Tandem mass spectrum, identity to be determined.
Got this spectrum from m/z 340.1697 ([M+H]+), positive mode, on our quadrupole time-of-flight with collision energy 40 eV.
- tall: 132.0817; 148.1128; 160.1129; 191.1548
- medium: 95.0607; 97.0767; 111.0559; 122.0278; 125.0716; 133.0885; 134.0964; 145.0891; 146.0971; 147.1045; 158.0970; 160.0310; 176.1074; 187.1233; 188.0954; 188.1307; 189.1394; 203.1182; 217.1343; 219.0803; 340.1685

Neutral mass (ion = [M+H]+): 340.1697 - 1.0073 = 339.1624 Da.
Got 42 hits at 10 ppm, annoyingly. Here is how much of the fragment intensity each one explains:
C14H19F2N7O +1.5 ppm, 100%
C16H25N3O3S +2.2 ppm, 99%
C9H22FN9O2S +6.8 ppm, 98%
C16H22FN3O4 +8.8 ppm, 98%
Coverage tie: C16H25N3O3S and C14H19F2N7O. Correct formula C16H25N3O3S, mass error +2.2 ppm, RDBE 6.
Fragment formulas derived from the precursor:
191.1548 C12H19N2+, loss of C4H7NO3S
160.1129 C11H14N+, loss of C5H12N2O3S
148.1128 C10H14N+, loss of C6H12N2O3S
133.0885 C9H11N+, loss of C7H15N2O3S
132.0817 C9H10N+, loss of C7H16N2O3S
125.0716 C6H9N2O+, loss of C10H17NO2S
122.0278 C3H8NO2S+, loss of C13H18N2O
Proposed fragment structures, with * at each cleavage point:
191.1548 *N1CCN(c2cc(C)ccc2C)CC1
125.0716 *CC(=O)N1CCN(*)CC1
122.0278 *CNS(=O)(=O)CC
Result: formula C16H25N3O3S, SMILES CCS(=O)(=O)NCC(=O)N1CCN(c2cc(C)ccc2C)CC1
